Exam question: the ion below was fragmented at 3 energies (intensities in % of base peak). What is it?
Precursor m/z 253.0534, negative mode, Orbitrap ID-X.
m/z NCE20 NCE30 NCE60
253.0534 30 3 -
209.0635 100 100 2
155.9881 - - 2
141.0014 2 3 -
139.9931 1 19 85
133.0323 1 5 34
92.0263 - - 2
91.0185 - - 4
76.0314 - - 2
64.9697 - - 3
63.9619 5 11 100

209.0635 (C11H13O2S-) dominates at low energy and 63.9619 (O2S-) at high energy.
- Precursor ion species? [M-H]-
- What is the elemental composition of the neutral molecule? C12H14O4S
- Give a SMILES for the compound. O=C(O)c1ccc(S(=O)(=O)C2CCCC2)cc1
